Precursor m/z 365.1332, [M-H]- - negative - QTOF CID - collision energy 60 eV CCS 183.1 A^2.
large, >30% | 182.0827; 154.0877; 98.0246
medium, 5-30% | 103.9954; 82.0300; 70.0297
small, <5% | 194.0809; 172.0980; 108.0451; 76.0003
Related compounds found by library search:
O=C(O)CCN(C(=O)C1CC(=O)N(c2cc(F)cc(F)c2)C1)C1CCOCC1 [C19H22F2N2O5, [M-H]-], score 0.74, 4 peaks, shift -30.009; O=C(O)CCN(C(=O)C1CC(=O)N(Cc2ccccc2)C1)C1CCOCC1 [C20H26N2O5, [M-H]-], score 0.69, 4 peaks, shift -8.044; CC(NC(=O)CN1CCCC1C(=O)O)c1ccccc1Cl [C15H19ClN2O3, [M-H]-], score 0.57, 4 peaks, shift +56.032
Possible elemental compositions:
C19H16F2N6 (+0.1 ppm), C15H21F3N2O5 (+0.6 ppm), C10H19F5N6O3 (-9.3 ppm); 96 CHNOPSFCl formulas within 10 ppm
Top-ranked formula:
C15H21F3N2O5
Resolved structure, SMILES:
O=C(C1CC(=O)N(CC(F)(F)F)C1)N(CCC(=O)O)CC1CCCO1
